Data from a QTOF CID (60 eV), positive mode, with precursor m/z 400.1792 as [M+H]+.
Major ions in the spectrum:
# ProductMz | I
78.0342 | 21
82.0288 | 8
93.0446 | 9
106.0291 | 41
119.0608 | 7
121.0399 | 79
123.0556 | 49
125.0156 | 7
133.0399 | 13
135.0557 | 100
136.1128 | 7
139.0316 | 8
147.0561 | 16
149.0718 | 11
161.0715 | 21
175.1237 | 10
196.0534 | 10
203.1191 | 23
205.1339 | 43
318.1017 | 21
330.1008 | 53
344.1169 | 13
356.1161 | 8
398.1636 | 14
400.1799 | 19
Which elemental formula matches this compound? C22H26ClN3O2. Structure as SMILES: O=C(c1ccc(N2CCCCCC2)nc1)N1CCOC(c2ccccc2Cl)C1.
